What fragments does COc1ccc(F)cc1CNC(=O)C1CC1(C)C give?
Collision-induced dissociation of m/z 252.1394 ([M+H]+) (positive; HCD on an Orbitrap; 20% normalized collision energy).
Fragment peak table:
69.070 2 C5H9+
97.065 79 C6H9O+
139.055 100 C8H8FO+
156.082 10 C8H11FNO+
252.140 2 C14H19FNO2+
